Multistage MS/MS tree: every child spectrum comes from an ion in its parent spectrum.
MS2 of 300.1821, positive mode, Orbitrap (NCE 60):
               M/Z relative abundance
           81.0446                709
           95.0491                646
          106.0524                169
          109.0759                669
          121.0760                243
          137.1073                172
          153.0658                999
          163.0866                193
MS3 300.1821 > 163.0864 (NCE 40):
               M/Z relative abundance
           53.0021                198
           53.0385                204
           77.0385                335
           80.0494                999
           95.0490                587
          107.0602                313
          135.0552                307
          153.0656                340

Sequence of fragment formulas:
C16H22N5O+ -(C7H11N3)-> C9H11N2O+
1. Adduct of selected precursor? [M+H]+
2. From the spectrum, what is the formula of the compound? C16H21N5O
3. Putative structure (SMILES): CCn1nc(C2CC2)cc1C(=O)Nc1nccnc1CCC
